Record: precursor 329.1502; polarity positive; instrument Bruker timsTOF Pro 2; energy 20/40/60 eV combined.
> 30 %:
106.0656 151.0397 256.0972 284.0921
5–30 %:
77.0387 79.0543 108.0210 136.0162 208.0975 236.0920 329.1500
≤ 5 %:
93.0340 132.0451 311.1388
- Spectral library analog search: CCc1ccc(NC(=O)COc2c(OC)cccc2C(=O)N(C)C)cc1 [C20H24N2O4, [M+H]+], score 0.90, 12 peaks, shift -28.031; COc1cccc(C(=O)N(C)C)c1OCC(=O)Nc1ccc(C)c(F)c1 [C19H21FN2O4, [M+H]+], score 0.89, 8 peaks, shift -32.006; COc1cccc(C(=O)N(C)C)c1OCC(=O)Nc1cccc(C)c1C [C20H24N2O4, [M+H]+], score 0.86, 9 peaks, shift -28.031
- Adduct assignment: [M+H]+
- Top-ranked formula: C18H20N2O4
- Which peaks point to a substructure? 77.0387 = phenyl
- Structural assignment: COc1cccc(C(=O)N(C)C)c1OCC(=O)Nc1ccccc1
